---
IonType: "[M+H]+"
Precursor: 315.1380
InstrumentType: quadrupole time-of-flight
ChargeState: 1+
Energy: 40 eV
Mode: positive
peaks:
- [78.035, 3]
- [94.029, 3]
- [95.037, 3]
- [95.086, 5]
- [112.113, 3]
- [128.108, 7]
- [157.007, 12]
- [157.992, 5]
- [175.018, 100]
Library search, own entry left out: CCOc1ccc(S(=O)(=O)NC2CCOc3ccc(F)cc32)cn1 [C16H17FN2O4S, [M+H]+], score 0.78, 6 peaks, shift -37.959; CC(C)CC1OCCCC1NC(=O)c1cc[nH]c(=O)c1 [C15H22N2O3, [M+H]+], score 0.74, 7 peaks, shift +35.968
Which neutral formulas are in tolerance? C14H22N2O4S (+2.2 ppm), C9H17F3N6O3 (-2.2 ppm), C12H19FN6OS (-5.7 ppm), C13H25F2O2PS (+8.4 ppm); 47 CHNOPSFCl formulas within 10 ppm
Which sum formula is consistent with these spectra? C14H22N2O4S
Resolved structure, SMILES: CCOc1ccc(S(=O)(=O)NC2CCC(CO)CC2)cn1
